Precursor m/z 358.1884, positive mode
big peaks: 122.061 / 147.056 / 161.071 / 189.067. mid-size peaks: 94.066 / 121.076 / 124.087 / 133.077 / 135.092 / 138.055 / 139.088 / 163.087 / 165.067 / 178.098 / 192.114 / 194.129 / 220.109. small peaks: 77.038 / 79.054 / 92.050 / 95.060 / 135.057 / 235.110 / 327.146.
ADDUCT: [M+H]+
FORMULA: C18H23N5O3
SMILES: COc1cccc(CNC(=O)C2CCC(=O)N(C)C2c2ccnn2C)n1
NAME: (2S,3S)-N-[(6-methoxypyridin-2-yl)methyl]-1-methyl-2-(1-methyl-1H-pyrazol-5-yl)-6-oxopiperidine-3-carboxamide
INSTRUMENT: Bruker timsTOF Pro 2
COLLISION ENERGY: 40 eV
CCS: 179.9
